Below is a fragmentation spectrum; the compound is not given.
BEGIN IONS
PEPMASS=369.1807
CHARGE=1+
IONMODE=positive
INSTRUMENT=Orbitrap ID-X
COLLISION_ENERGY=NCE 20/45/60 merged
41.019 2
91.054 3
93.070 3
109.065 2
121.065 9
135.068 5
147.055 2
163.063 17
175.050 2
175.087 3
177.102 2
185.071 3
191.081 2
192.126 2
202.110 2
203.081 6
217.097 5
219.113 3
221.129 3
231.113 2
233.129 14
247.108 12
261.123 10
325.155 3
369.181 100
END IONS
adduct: [M+H]+
formula: C21H24N2O4
groups: amide; lactam; methoxy; benzene ring
smiles: COc1cc(NC(=O)COc2cccc(C)c2)ccc1N1CCCCC1=O
